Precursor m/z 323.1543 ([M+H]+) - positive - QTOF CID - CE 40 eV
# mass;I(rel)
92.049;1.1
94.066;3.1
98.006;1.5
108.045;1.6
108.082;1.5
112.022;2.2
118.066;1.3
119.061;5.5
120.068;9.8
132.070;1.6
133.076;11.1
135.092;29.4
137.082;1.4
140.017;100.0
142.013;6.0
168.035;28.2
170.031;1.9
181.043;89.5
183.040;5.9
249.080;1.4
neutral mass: 322.1463
precursor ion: C15H23N4O2S+
fragments: 181.043 C8H9N2OS+; 168.035 C7H8N2OS+; 135.092 C8H11N2+
formula: C15H22N4O2S
rdbe: 7
groups: aniline nitrogen; pyridine; pyrazole
smiles: c1ccn(CCN(C)c2ccc(S(=O)(=O)C(C)(C)C)nc2)n1
